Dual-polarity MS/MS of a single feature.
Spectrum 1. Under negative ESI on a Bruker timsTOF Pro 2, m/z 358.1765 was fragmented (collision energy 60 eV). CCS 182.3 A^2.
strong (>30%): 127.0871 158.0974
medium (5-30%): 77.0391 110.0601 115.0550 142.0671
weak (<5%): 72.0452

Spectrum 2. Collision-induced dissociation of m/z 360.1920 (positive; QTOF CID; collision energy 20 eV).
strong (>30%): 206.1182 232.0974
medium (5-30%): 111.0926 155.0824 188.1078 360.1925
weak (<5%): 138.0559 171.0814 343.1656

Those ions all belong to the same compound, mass 359.1838 from 358.1765 as [M-H]-, 359.1847 from 360.1920 as [M+H]+.
Q: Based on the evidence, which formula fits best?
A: C19H25N3O4
Q: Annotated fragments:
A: from the [M+H]+ precursor, 232.0974 C13H14NO3+, 206.1182 C12H16NO2+, 188.1078 C12H14NO+, 155.0824 C7H11N2O2+, 111.0926 C6H11N2+
Q: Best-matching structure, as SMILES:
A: NC(=O)C1CCC(NC(=O)N2CCC(c3ccccc3C(=O)O)CC2)C1
